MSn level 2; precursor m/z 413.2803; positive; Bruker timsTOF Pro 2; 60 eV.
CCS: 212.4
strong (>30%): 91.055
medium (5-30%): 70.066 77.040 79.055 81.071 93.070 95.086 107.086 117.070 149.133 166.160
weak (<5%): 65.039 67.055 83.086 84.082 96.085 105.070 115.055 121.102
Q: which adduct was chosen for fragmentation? [M+H]+. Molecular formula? C25H36N2O3. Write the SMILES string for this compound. CC1CCC(O)C(C2CCCN2C(=O)C(=O)NC2CCCC(c3ccccc3)C2)C1. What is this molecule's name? 2-[2-(2-hydroxy-5-methylcyclohexyl)pyrrolidin-1-yl]-2-oxo-N-(3-phenylcyclohexyl)acetamide.
